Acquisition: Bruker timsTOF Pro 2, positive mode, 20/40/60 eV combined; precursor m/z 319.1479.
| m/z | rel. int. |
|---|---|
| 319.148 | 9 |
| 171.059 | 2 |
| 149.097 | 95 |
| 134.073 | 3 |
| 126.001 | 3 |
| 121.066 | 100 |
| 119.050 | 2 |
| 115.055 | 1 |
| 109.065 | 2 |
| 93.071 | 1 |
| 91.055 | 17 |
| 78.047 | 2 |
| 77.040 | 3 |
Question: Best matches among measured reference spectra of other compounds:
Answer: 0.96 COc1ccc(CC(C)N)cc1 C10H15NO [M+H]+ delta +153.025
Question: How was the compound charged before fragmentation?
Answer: [M+H]+
Question: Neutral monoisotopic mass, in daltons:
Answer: 318.1402
Question: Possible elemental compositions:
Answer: C17H19F5 (-0.2 ppm), C17H22N2O2S (+1.3 ppm), C10H19FN8OS (+6.2 ppm); 44 CHNOPSFCl formulas within 10 ppm
Question: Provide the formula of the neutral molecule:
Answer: C17H22N2O2S
Question: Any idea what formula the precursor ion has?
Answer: C17H23N2O2S+
Question: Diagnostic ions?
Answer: 121.066 = methoxybenzyl; 91.055 = benzyl/tropylium; 77.040 = phenyl
Question: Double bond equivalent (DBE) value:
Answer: 8
Question: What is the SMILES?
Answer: CCN(C(=O)c1csnc1C)C(C)Cc1ccc(OC)cc1
